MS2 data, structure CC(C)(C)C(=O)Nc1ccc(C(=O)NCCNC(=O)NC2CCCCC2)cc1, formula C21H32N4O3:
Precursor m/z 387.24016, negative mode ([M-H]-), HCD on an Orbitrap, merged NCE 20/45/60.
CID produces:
387.23974  60 [C21H31N4O3-],
288.13539  5 [C15H18N3O3-],
262.15576  100 [C14H20N3O2-],
245.12894  12 [C14H17N2O2-],
215.11817  4 [C13H15N2O-],
176.10739  36 [C11H14NO-],
85.04014  2 [C3H5N2O-],
44.99762  4,
41.99799  7 [CNO-]
